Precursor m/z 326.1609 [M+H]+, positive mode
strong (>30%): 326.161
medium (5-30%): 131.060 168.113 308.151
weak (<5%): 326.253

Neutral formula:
C17H19N5O2
Fragment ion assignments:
308.151 C17H18N5O+, 168.113 C8H14N3O+, 131.060 C8H7N2+
Canonical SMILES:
O=C(Cc1ccc2cn[nH]c2c1)Nc1cc(C2CCOCC2)[nH]n1
Which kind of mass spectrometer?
Orbitrap ID-X
CE:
20% (normalized)
